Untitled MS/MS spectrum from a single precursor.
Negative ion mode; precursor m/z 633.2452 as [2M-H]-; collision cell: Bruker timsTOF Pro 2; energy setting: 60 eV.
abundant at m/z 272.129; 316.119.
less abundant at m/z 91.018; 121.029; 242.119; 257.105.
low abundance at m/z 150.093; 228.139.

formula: C17H19NO5
name: 1-(1,3-dioxaindane-4-carbonyl)-octahydro-1H-cyclopenta[b]pyridine-4-carboxylic acid
smiles: O=C(O)C1CCN(C(=O)c2cccc3c2OCO3)C2CCCC12
